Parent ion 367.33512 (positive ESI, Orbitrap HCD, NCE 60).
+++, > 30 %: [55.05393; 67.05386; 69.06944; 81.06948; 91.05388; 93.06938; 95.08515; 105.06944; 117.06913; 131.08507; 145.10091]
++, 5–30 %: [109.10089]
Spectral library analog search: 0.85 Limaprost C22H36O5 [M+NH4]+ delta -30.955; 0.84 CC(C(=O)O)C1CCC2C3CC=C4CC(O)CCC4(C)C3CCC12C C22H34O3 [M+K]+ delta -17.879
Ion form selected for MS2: [M+H-2H2O]+
Which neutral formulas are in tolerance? C22H47ClN4 (+0.1 ppm), C20H43FN6O (+1.8 ppm), C27H46O2 (-2.0 ppm), C23H42N6 (+4.7 ppm); 7 CHNOPSFCl formulas within 5 ppm
Which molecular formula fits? C27H46O2
